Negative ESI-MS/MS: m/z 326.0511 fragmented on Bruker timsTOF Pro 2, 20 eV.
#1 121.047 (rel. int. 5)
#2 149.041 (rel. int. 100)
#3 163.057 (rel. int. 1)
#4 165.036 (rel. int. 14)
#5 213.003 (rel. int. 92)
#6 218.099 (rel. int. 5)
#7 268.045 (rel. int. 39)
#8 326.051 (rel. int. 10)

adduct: [M-H]-
candidate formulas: C19H15Cl2N (+0.7 ppm), C11H16Cl2F5N (+1.2 ppm), C14H14FNO5S (+2.2 ppm); 79 CHNOPSFCl formulas within 10 ppm
formula: C14H14FNO5S
precursor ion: C14H13FNO5S-
fragments: 268.045 C12H11FNO3S-, 213.003 C9H6FO3S-, 149.041 C9H6FO-
smiles: C=CCN(CC(=O)O)S(=O)(=O)c1oc2ccc(F)cc2c1C
